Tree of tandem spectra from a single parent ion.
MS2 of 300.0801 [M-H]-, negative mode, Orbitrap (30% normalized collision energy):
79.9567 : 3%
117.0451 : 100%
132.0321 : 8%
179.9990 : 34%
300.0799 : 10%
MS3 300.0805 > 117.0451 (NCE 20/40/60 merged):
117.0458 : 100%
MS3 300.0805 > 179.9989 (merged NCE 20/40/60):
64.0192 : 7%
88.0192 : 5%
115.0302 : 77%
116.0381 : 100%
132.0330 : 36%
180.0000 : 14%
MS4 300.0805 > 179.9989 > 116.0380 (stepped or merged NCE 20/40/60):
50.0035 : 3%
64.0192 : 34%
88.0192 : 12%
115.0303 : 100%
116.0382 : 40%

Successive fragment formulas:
C15H14N3O2S- -(C8H9NO2S)-> C7H5N2-
C15H14N3O2S- -(C8H10N)-> C7H4N2O2S- -(O2S)-> C7H4N2-
What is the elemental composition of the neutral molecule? C15H15N3O2S. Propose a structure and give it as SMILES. Cc1ccc(C)c(NS(=O)(=O)c2c[nH]c3ncccc23)c1.
